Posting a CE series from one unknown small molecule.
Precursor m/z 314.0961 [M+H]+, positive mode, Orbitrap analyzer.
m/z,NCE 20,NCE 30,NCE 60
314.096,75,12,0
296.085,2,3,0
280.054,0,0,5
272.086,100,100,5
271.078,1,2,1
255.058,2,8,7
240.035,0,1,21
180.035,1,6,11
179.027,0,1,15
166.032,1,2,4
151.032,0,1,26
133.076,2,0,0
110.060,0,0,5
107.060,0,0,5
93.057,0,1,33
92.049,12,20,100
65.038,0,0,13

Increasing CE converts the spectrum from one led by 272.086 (C14H14N3OS+) to one led by 92.049 (C6H6N+).
formula	C16H15N3O2S
smiles	COc1cccc2sc(N(Cc3cccnc3)C(C)=O)nc12
